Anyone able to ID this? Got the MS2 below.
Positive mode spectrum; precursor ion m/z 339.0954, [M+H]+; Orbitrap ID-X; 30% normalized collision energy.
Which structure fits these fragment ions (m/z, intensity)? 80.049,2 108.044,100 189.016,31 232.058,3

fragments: 189.016 C8H4F3O2+; 108.044 C6H6NO+
formula: C16H13F3N2O3
rdbe: 10
smiles: O=C(c1ccc(OC(F)(F)F)cc1)N1CCOc2ncccc2C1
